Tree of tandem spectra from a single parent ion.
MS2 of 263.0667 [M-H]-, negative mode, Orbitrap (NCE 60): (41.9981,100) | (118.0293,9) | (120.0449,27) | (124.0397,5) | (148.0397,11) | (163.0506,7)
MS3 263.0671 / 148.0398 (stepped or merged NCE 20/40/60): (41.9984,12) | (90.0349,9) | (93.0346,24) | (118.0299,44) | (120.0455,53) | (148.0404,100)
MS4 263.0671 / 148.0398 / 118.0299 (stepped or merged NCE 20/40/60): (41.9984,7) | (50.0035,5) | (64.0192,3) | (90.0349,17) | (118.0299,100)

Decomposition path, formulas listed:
C12H11N2O5-, minus C4H5NO3 gives C8H6NO2-, minus CH2O gives C7H4NO-
Formula: C12H12N2O5
Smiles: O=C(O)CCNC(=O)c1ccc2c(c1)OCC(=O)N2
